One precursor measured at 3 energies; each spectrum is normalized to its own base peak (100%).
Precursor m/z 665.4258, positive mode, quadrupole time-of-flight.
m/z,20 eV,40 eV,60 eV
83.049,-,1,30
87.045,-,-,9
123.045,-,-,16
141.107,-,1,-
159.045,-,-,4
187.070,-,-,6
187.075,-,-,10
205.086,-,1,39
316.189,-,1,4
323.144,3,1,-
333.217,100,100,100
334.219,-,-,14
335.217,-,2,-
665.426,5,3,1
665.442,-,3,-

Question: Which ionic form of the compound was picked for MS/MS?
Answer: [2M+H]+
Question: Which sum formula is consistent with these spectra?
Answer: C19H28N2O3
Question: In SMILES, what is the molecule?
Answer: CC(N)C1CCCN(C(=O)c2ccccc2OCC2CCCO2)C1
